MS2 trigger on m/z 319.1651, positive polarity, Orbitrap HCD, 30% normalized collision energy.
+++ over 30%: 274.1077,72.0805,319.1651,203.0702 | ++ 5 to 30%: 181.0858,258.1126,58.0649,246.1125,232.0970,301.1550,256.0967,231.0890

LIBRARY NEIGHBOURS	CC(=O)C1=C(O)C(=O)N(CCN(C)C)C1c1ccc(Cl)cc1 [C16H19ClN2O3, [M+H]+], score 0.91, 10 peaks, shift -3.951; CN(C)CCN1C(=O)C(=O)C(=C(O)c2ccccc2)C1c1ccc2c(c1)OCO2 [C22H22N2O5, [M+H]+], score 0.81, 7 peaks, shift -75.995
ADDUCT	[M+H]+
NEUTRAL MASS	318.1580
CANDIDATE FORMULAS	C17H22N2O4 (-0.4 ppm), C10H22N8O2S (-2.6 ppm), C10H19FN8O3 (+4.4 ppm); 18 CHNOPSFCl formulas within 5 ppm
FORMULA	C17H22N2O4
SMILES	CN(C)CCN1C(=O)C(O)=C(C(C)=O)C1c1ccccc1OC
